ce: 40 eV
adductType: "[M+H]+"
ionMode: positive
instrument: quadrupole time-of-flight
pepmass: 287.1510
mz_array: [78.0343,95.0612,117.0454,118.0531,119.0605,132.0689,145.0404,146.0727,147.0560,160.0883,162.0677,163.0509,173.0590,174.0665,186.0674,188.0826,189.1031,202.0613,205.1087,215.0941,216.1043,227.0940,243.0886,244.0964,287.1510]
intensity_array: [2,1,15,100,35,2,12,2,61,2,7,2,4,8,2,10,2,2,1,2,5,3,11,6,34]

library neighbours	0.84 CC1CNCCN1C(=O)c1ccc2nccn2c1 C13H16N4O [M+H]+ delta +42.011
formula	C15H18N4O2
smiles	CCCC1C(=O)NCCN1C(=O)c1ccc2nccn2c1
